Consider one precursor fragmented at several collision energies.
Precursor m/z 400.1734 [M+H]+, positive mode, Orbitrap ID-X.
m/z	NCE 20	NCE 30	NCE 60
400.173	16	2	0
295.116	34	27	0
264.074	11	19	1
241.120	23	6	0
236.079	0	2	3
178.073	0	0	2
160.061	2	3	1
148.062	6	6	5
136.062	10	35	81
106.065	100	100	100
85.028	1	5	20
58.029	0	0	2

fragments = 295.116 C11H15N6O4+, 264.074 C10H10N5O4+, 241.120 C12H13N6+, 136.062 C5H6N5+, 106.065 C7H8N+, 85.028 C4H5O2+
formula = C18H21N7O4
class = Nucleosides, nucleotides, and analogues / Purine nucleosides
name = Ab-meca
smiles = CNC(=O)C1OC(n2cnc3c(NCc4ccc(N)cc4)ncnc32)C(O)C1O
